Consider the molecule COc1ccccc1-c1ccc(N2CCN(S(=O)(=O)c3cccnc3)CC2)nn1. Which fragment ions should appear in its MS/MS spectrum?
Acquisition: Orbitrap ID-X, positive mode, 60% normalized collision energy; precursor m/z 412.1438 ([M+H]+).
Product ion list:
68.049, 9 "C4H6N+"; 71.060, 9; 185.070, 9; 187.086, 17 "C11H11N2O+"; 199.087, 9 "C12H11N2O+"; 200.095, 10; 202.097, 70; 212.082, 18 "C12H10N3O+"; 214.097, 100 "C12H12N3O+"; 226.098, 21 "C13H12N3O+"; 228.113, 55 "C13H14N3O+"; 240.113, 63 "C14H14N3O+"; 242.129, 27 "C14H16N3O+"; 255.124, 19 "C14H15N4O+"; 269.140, 32 "C15H17N4O+"
